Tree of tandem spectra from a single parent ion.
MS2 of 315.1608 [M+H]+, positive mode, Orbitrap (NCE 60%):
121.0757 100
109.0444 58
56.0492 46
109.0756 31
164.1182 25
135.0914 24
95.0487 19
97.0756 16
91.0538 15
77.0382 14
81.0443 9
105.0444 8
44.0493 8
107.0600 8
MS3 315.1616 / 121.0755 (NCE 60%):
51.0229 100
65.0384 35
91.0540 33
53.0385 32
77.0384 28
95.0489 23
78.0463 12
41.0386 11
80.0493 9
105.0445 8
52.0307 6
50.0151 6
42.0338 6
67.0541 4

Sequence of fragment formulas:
C17H20FN4O+, minus C10H11FN2O gives C7H9N2+
Composition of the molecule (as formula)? C17H19FN4O
Compound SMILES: O=C(NCc1ccc(F)cc1)N1CCn2nc(C3CC3)cc2C1
